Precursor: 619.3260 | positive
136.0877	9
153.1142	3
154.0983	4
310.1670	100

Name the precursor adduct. [2M+H]+. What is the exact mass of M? 309.1590. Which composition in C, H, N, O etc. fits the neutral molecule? C17H19N5O. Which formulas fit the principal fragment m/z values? 310.1670 C17H20N5O+, 153.1142 C7H13N4+, 136.0877 C7H10N3+. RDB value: 11. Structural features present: amide; nitrile; benzene ring. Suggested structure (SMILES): Cc1nnc2n1CC(NC(=O)CCc1ccc(C#N)cc1)CC2. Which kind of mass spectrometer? Bruker timsTOF Pro 2. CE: 20/40/60 eV combined. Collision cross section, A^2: 228.6.
